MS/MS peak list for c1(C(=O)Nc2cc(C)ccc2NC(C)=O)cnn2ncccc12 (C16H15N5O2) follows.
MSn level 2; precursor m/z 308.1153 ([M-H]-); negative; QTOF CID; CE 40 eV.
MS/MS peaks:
90.035 (14), 118.041 (100), 121.076 (4), 147.058 (24), 267.103 (3)
CCS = 184.3
